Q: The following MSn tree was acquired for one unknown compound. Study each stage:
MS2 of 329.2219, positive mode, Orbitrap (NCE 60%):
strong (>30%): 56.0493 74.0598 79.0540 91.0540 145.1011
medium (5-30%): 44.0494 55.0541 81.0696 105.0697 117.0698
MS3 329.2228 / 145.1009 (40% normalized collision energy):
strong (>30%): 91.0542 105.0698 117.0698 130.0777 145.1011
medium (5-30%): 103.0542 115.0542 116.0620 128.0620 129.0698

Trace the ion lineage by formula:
C20H29N2O2+, minus C9H16N2O2 gives C11H13+
1. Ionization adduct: [M+H]+
2. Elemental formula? C20H28N2O2
3. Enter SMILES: CC1(C)CC(NC(=O)NC2CCOC(C3CC3)C2)c2ccccc21
